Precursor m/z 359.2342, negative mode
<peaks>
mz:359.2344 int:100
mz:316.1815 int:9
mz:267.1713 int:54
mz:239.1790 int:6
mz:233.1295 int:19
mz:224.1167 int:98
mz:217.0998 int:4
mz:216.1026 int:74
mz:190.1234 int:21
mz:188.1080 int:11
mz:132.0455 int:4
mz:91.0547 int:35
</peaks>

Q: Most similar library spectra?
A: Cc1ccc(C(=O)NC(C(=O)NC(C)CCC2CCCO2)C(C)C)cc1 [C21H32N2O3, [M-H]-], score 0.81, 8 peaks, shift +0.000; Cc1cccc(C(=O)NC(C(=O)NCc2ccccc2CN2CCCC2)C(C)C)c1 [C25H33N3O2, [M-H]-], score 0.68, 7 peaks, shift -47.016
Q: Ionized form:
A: [M-H]-
Q: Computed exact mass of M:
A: 360.2413
Q: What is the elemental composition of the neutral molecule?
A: C21H32N2O3
Q: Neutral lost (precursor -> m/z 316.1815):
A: C3H7
Q: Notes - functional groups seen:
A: amide, benzene ring
Q: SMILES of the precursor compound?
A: Cc1ccccc1C(=O)NC(C(=O)NC(C)CCC1CCCO1)C(C)C
Q: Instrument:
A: Bruker timsTOF Pro 2
Q: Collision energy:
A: 40 eV
Q: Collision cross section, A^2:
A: 191.0
